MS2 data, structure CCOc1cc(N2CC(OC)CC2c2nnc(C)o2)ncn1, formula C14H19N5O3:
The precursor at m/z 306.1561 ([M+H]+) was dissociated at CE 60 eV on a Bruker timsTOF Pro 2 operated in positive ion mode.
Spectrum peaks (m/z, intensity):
m/z  Intensity  Annotation
162.067  100  C8H8N3O+
144.056  8  C8H6N3+
135.056  28  C7H7N2O+
124.040  10  C6H6NO2+
119.061  12  C7H7N2+
118.030  68  C7H4NO+
117.045  7  C7H5N2+
96.045  8  C5H6NO+
95.025  20  C4H3N2O+
94.029  6  C5H4NO+
93.046  6  C5H5N2+
92.050  17
71.025  19  C2H3N2O+
68.051  26  C4H6N+
68.014  10  C3H2NO+
